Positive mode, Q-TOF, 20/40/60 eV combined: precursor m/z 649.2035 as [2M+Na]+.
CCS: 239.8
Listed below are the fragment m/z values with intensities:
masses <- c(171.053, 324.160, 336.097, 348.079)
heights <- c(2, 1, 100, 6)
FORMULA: C16H15N3O4
GROUPS: amide, methoxy, benzene ring, furan
SMILES: COc1ccc(-c2noc(C(C)NC(=O)c3ccoc3)n2)cc1
NAME: N-{1-[3-(4-methoxyphenyl)-1,2,4-oxadiazol-5-yl]ethyl}furan-3-carboxamide
